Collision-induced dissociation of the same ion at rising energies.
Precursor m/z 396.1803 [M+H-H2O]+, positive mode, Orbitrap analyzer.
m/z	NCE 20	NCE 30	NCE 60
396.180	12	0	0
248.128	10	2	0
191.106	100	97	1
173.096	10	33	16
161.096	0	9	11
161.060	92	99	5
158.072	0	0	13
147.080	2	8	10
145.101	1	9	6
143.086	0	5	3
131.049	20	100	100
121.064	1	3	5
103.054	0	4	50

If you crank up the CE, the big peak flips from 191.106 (C12H15O2+) to 131.049 (C9H7O+).
Annotated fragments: 248.128 C14H18NO3+; 191.106 C12H15O2+; 173.096 C12H13O+; 161.096 C11H13O+; 161.060 C10H9O2+; 158.072 C11H10O+; 131.049 C9H7O+; 103.054 C8H7+. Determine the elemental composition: C23H27NO6. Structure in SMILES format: COc1ccccc1C1(C(=O)NCCC(O)c2ccc3c(c2)OCO3)CCOCC1.
